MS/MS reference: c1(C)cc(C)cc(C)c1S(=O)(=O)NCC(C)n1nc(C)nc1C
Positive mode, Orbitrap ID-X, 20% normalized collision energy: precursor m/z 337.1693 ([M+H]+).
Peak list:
# m/z	rel. int.	assignment
98.071	34	C4H8N3+
137.096	4
147.092	5
183.047	11	C9H11O2S+
217.076	4	C7H13N4O2S+
240.105	13	C12H18NO2S+
337.169	100	C16H25N4O2S+
